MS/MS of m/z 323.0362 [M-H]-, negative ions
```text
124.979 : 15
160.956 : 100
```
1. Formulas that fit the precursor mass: C10H10F6O5 (+0.7 ppm), C15H14Cl2N2O2 (+0.8 ppm), C10H13FN2O7S (+2.2 ppm), C9H15ClF2O8 (+3.5 ppm); 56 CHNOPSFCl formulas within 5 ppm
2. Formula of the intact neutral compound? C15H14Cl2N2O2
3. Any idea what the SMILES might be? CC(Oc1ccc(Cl)cc1Cl)C(=O)NCc1ccncc1
4. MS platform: Orbitrap ID-X
5. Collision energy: 60% (normalized)
